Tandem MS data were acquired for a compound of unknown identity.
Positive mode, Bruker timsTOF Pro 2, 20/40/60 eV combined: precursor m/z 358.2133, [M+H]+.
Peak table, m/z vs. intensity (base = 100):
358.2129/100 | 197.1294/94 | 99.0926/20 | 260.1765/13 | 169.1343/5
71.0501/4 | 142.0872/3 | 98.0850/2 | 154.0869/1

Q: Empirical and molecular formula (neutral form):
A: C20H27N3O3
Q: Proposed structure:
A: O=C(CN1CCN(C(=O)C2CCCO2)CC1)N1CCc2ccccc2C1
Q: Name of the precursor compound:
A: 2-[4-(oxolane-2-carbonyl)piperazin-1-yl]-1-(1,2,3,4-tetrahydroisoquinolin-2-yl)ethan-1-one
